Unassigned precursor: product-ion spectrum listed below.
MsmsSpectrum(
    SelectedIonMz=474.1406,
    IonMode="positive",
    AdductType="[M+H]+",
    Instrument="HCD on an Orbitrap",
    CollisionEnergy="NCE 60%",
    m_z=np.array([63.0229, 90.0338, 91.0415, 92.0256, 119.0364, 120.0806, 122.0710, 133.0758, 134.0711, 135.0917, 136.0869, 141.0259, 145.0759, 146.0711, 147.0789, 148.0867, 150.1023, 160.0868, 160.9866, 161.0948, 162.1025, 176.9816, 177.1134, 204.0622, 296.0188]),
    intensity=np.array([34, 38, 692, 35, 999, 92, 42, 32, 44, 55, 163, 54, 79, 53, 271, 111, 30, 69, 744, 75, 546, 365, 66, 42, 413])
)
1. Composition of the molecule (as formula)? C22H21F2N5O3S
2. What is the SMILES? Nc1nccc(C2CCCN(C(=O)c3cccc(NS(=O)(=O)c4ccc(F)c(F)c4)c3)C2)n1
